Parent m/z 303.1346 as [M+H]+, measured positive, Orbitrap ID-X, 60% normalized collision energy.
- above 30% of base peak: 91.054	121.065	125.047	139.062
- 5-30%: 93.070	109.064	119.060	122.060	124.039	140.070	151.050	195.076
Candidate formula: C16H18N2O4. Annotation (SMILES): COc1ccccc1CNC(=O)c1cc(=O)c(OC)cn1C.
